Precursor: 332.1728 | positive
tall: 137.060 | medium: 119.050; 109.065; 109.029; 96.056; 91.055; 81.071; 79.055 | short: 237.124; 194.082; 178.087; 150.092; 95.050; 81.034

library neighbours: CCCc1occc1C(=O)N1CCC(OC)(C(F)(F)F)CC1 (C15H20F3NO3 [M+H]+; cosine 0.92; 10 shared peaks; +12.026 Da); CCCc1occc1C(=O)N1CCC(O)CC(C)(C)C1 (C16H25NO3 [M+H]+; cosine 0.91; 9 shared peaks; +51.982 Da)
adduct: [M+H]+
neutral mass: 331.1644
formula: C16H21N5O3
precursor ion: C16H22N5O3+
smiles: CCCc1occc1C(=O)N1Cc2nnc(C)n2CC1C(=O)NC
instrument: Bruker timsTOF Pro 2
collision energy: 40 eV
ccs: 179.7
